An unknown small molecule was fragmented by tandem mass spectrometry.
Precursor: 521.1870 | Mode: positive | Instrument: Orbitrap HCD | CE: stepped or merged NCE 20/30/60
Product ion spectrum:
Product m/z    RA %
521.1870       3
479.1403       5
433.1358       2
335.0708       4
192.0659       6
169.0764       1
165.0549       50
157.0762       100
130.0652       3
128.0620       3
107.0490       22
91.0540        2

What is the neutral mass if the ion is [M+H]+? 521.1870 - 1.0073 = 520.1797 Da.
Mass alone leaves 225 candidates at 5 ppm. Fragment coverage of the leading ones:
C18H29ClN8O8 +0.1 ppm, 100%
C17H29N8O9P +0.4 ppm, 100%
C27H28N4O5S +3.2 ppm, 100%
Tie-break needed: C27H28N4O5S = C18H29ClN8O8 on fragment coverage. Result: C27H28N4O5S (+3.2 ppm, RDBE 16).
Formulas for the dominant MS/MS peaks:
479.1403 C24H23N4O5S+, loss of propene (C3H6)
165.0549 C9H9O3+, loss of C18H20N4O2S
157.0762 C10H9N2+, loss of C17H20N2O5S
107.0490 C7H7O+, loss of C20H22N4O4S
Q: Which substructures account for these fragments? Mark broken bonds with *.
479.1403 *OC(=O)COc1cccc(CN(Cc2ccc(-n3cccn3)cc2)S(=O)(=O)c2cccnc2)c1
165.0549 *Cc1cccc(OCC(=O)O*)c1
157.0762 *Cc1ccc(-n2cccn2)cc1
Record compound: Taprenepag isopropyl [C27H28N4O5S] CC(C)OC(=O)COc1cccc(CN(Cc2ccc(-n3cccn3)cc2)S(=O)(=O)c2cccnc2)c1
